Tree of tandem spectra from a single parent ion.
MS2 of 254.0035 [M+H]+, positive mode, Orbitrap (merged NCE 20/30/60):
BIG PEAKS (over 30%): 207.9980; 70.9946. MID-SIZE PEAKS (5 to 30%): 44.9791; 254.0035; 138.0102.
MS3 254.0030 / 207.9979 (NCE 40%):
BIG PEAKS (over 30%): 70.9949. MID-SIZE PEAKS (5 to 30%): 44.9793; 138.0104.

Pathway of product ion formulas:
C11H9ClNO2S+, minus CH2O2 gives C10H7ClNS+
What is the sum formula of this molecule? C11H8ClNO2S. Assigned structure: O=C(O)Cc1csc(-c2ccccc2Cl)n1.
